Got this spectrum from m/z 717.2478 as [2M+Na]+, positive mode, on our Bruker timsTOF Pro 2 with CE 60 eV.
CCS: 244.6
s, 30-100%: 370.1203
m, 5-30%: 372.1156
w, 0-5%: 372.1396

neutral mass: 347.1304
formula: C17H21N3O3S
